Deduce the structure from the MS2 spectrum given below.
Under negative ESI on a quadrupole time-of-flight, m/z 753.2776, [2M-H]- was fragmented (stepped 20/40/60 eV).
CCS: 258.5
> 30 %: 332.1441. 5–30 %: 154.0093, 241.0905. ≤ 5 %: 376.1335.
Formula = C18H23N3O4S
Smiles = Cc1cc(NS(=O)(=O)c2ccc(CC(=O)O)cc2)nn1C1CCCCC1
